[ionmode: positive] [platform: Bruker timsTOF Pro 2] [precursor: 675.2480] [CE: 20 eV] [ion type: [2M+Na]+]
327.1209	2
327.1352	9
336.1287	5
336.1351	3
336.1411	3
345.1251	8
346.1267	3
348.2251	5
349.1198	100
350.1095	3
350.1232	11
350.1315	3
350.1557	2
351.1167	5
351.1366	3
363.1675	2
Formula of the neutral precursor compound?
C15H22N2O4S
Precursor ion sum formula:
C30H44N4NaO8S2+
